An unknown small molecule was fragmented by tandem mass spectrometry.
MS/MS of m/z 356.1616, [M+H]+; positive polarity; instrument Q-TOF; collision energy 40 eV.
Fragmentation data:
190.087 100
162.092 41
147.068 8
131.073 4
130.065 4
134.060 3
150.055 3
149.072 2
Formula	C19H21N3O4
Smiles	COc1cccc(N2CC(NC(=O)c3noc4c3CCCC4)CC2=O)c1
Name	N-[1-(3-methoxyphenyl)-5-oxopyrrolidin-3-yl]-4,5,6,7-tetrahydro-1,2-benzoxazole-3-carboxamide
